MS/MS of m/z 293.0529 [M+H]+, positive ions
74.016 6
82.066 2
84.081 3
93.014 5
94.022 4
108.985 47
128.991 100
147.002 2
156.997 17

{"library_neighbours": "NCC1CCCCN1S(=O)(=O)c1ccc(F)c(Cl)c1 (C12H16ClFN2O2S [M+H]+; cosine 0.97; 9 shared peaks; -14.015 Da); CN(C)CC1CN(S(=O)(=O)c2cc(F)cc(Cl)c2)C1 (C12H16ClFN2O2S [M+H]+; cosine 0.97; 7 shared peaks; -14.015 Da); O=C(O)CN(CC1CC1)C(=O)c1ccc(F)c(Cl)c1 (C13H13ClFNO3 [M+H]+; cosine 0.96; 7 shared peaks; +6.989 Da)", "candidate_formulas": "C11H14ClFN2O2S (+2.6 ppm), C9H13FN4O2S2 (-2.6 ppm), C9H19ClFO3PS (-3.0 ppm); 68 CHNOPSFCl formulas within 10 ppm", "formula": "C11H14ClFN2O2S", "rdbe": "5", "smiles": "NCC1CCCN1S(=O)(=O)c1ccc(F)c(Cl)c1", "instrument": "Bruker timsTOF Pro 2", "collision_energy": "60 eV", "ccs": "166.7"}
